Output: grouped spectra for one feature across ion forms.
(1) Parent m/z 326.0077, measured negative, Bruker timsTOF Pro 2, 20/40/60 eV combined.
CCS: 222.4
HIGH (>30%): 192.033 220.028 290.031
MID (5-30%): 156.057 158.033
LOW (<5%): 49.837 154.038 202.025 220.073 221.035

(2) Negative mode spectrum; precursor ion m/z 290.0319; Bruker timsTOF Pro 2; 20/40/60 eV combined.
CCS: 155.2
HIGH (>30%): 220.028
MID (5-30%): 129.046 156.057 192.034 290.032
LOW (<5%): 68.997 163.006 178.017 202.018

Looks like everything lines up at 291.0383 from 326.0077 as [M+Cl]-, 291.0392 from 290.0319 as [M-H]- neutral.
Q: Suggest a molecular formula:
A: C11H9ClF3N3O
Q: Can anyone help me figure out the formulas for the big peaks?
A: from the [M+Cl]- precursor, 290.031 C11H8ClF3N3O-; 220.028 C10H7ClN3O-; 192.033 C9H7ClN3-; 156.057 C9H6N3-
Q: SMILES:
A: OC(CNc1ccc2cc(Cl)cnc2n1)C(F)(F)F
